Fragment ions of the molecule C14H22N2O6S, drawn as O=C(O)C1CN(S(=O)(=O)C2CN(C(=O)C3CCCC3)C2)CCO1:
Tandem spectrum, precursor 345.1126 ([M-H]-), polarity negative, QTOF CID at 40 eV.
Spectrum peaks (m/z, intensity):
No.,MZ,I(rel)
1,63.9634,0.02
2,64.9704,0.16
3,75.9858,0.16
4,105.9966,1.00
5,112.0772,0.32
6,130.0511,0.31
7,138.0937,0.04
8,150.0233,0.27
9,205.0655,0.04
10,216.0705,0.10
11,231.0824,0.03
12,257.0966,0.05
13,301.1218,0.68
Collision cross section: 180.0
